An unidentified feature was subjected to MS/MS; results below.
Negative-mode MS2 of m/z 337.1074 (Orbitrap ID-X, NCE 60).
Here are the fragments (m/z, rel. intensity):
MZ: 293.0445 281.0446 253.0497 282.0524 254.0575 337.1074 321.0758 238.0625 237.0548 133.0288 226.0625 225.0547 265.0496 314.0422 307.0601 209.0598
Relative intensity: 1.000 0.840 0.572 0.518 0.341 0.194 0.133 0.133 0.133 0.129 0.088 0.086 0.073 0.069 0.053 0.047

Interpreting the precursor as [M-H]- gives M = 337.1074 + 1.0073, i.e. 338.1147 Da.
Only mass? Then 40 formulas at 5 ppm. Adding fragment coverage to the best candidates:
C18H20F2O2S -1.6 ppm, 98%
C20H18O5 -2.2 ppm, 98%
C13H18N6O3S -4.2 ppm, 98%
Coverage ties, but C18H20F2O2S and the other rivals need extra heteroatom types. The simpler C20H18O5 is right (-2.2 ppm; RDBE 12).
Major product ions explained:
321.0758 C19H13O5-, loss of CH4
282.0524 C16H10O5-, loss of C4H7
281.0446 C16H9O5-, loss of butene (C4H8)
254.0575 C15H10O4-, loss of C5H7O
253.0497 C15H9O4-, loss of C5H8O
Which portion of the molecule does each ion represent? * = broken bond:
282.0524 *Cc1c(O)cc2occ(-c3ccc(O)cc3)c(=O)c2c1O
281.0446 *Cc1c(O)cc2occ(-c3ccc(O)cc3)c(=O)c2c1O
Identity: Wighteone, C20H18O5, structure CC(C)=CCc1c(O)cc2occ(-c3ccc(O)cc3)c(=O)c2c1O.
Natural-product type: Shikimates and Phenylpropanoids; Isoflavonoids
